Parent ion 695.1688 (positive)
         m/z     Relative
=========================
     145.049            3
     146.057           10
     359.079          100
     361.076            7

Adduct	[2M+Na]+
Neutral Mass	336.0892
Formula	C14H16N4O4S
Smiles	COC(=O)c1cccc(S(=O)(=O)N2CCCn3ncnc32)c1C
Instrument	Bruker timsTOF Pro 2
Collision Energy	40 eV
Ccs	251.8
